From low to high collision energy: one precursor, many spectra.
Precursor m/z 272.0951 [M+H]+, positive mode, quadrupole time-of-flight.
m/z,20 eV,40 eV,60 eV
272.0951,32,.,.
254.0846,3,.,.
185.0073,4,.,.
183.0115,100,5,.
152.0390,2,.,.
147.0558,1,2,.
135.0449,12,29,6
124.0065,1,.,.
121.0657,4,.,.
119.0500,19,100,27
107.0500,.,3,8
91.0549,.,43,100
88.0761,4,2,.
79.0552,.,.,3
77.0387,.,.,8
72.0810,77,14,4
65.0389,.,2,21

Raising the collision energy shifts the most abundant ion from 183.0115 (C8H7O3S+) to 91.0549 (C7H7+).
Fragments: 183.0115 C8H7O3S+; 119.0500 C8H7O+; 91.0549 C7H7+; 72.0810 C4H10N+; 65.0389 C5H5+
Formula: C12H17NO4S
Smiles: CCN(CCO)S(=O)(=O)c1ccc2c(c1)CCO2
